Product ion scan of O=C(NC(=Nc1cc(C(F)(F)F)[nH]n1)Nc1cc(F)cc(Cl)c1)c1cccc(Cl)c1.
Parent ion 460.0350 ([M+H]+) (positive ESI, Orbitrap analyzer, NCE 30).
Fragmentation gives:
small peaks (<5%)	146.0167 [C6H6ClFN+] / 265.9942 / 315.0265 / 460.0363 [C18H12Cl2F4N5O+]
mid-size peaks (5-30%)	152.0430 / 156.0210 [C7H7ClNO+] / 305.0222
big peaks (>30%)	138.9944 [C7H4ClO+]
